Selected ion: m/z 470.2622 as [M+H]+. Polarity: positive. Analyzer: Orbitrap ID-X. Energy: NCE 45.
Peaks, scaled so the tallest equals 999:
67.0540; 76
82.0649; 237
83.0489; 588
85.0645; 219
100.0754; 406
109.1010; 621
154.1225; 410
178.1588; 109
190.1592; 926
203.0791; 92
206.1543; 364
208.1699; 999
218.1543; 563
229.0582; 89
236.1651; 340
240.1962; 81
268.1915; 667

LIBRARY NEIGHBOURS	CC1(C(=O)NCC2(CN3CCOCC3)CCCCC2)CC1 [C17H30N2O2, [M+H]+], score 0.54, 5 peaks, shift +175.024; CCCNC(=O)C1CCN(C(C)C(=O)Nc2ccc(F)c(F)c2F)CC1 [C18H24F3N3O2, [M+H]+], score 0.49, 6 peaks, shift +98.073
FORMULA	C24H34F3N3O3
CLASS	Amino acids, peptides, and analogues
GROUPS	amide, methoxy, secondary amine, pyridine, trifluoromethyl
SMILES	COC1COCCC1NC1CCC(C(=O)N2CCc3ncc(C(F)(F)F)cc3C2)(C(C)C)C1
